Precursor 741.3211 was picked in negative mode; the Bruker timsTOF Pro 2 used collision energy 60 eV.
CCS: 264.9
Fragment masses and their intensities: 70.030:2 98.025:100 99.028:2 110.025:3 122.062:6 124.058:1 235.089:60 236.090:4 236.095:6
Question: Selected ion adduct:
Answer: [2M-H]-
Question: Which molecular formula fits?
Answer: C20H22FN3O3
Question: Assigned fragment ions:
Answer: 235.089 C12H12FN2O2-, 110.025 C5H4NO2-, 98.025 C4H4NO2-
Question: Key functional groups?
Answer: amide, lactam, benzene ring, pyridine, aryl fluoride
Question: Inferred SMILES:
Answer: Cc1cc(C)c(CNC(=O)C2CC(=O)N(c3ccc(C)c(F)c3)C2)c(=O)[nH]1
